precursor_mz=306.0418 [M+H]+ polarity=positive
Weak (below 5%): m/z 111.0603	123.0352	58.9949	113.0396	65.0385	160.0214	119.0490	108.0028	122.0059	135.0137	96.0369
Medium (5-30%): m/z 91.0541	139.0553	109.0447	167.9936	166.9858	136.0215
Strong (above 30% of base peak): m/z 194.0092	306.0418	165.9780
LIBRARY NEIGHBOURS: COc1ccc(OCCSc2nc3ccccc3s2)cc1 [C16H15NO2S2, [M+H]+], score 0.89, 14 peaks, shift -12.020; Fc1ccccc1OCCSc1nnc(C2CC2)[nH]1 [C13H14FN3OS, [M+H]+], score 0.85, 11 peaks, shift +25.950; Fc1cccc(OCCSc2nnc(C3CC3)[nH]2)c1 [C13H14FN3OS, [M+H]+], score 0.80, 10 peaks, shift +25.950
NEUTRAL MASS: 305.0344
FORMULA: C15H12FNOS2
FRAGMENTS: 194.0092 C9H8NS2+, 165.9780 C7H4NS2+, 139.0553 C8H8FO+, 109.0447 C7H6F+, 91.0541 C7H7+
SMILES: Fc1ccccc1OCCSc1nc2ccccc2s1
NAME: Bernzothiazole, 2-[2-(2-fluorophenoxy)ethylthio]-
INSTRUMENT: Orbitrap ID-X
COLLISION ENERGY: merged NCE 20/30/60
